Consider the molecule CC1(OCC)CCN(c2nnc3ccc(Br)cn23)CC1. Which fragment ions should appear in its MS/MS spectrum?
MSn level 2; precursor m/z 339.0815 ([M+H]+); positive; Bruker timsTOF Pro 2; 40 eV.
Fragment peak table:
92.0372	73
143.9446	19
147.0667	16	C7H7N4+
148.0743	11
160.0842	21
161.0825	44	C8H9N4+
170.9557	100
173.0840	15	C9H9N4+
199.0986	26	C11H11N4+
201.1138	11	C11H13N4+
224.9776	66	C7H6BrN4+
231.1247	12	C12H15N4O+
339.0808	37	C14H20BrN4O+
